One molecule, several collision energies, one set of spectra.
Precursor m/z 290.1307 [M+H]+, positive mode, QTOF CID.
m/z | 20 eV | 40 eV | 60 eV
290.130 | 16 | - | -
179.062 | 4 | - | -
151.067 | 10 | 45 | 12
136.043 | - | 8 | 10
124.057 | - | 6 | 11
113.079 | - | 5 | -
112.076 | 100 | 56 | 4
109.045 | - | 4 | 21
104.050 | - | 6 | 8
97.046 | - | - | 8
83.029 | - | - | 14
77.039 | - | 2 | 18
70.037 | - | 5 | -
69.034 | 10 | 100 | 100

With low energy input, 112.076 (C6H10NO+) is the prominent product ion; with high energy input, 69.034 (C4H5O+) is.
1. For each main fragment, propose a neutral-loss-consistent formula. 151.067 C8H8FN2+; 112.076 C6H10NO+; 109.045 C7H6F+; 77.039 C6H5+; 69.034 C4H5O+
2. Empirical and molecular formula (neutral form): C15H16FN3O2
3. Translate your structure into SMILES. Cc1ccc(-c2noc(C3CC(C)CC(=O)N3)n2)c(F)c1
4. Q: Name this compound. (4S,6S)-6-[3-(2-fluoro-4-methylphenyl)-1,2,4-oxadiazol-5-yl]-4-methylpiperidin-2-one
